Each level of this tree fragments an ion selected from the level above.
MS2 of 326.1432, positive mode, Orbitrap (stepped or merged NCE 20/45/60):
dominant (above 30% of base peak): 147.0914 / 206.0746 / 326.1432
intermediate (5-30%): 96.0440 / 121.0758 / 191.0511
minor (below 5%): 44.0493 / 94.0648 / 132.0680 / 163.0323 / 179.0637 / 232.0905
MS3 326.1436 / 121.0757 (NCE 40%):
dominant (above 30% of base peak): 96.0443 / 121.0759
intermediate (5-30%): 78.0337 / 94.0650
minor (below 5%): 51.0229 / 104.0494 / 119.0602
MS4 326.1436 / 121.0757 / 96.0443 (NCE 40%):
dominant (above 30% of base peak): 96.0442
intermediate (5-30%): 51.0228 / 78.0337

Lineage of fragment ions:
C17H20N5S+, minus C10H11N3S gives C7H9N2+
Adduct	[M+H]+
Formula	C17H19N5S
Smiles	CCc1cc2c(N3CCN(c4ccccn4)CC3)ncnc2s1
